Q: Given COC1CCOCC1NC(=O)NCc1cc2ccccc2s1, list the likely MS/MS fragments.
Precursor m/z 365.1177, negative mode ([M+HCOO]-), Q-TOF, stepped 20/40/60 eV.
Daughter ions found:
Abundant: m/z 319.1132 133.0112
Less abundant: m/z 162.0377 185.0904
CCS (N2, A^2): 189.7
